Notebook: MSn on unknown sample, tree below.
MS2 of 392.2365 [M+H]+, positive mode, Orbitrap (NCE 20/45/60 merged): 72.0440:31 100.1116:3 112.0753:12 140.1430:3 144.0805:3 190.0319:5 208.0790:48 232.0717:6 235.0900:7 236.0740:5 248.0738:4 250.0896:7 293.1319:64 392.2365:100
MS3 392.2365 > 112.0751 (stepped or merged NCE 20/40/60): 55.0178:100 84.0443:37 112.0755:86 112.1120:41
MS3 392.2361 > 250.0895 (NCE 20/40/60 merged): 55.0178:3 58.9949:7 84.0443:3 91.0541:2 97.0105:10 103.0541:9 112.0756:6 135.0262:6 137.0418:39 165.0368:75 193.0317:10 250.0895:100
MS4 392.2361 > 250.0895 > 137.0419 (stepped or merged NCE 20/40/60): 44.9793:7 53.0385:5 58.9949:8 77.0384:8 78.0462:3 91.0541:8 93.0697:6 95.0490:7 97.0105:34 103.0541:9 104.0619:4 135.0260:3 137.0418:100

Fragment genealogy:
C21H34N3O2S+ -(C15H24N2OS)-> C6H10NO+
C21H34N3O2S+ -(C8H18N2)-> C13H16NO2S+ -(C5H7NO2)-> C8H9S+
1. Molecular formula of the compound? C21H33N3O2S
2. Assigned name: N2,N2-DIMETHYL-N5-[3-(4-METHYLPIPERIDIN-1-YL)PROPYL]-4,5,6,7-TETRAHYDRO-1-BENZOTHIOPHENE-2,5-DICARBOXAMIDE
3. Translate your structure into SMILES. CC1CCN(CCCNC(=O)C2CCc3sc(C(=O)N(C)C)cc3C2)CC1
